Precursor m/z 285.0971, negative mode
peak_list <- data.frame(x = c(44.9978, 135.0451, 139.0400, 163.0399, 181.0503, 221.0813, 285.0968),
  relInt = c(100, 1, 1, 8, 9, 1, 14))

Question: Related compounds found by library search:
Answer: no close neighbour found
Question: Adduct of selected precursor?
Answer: [M+HCOO]-
Question: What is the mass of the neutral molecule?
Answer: 240.0998
Question: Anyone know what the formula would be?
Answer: C12H16O5
Question: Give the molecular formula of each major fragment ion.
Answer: 181.0503 C9H9O4-, 163.0399 C9H7O3-
Question: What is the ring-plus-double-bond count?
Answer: 5
Question: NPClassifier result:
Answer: Terpenoids; Meroterpenoids
Question: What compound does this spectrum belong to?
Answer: Acremine I
Question: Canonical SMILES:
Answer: CC(C)(O)C1OC1C1=CC(=O)C2(C)OC2C1O
Question: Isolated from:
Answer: Acremonium byssoides
Question: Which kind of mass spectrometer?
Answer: Orbitrap ID-X
Question: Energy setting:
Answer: merged NCE 15/20/60
